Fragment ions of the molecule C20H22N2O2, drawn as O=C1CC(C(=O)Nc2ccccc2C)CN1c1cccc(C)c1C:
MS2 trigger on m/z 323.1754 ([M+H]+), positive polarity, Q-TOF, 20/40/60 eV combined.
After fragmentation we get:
134.0967 (100, C9H12N+), 323.1756 (19, C20H23N2O2+), 105.0702 (11, C8H9+), 190.0870 (6, C11H12NO2+), 79.0544 (3, C6H7+), 77.0390 (3, C6H5+), 188.1077 (3, C12H14NO+), 91.0546 (2, C7H7+)
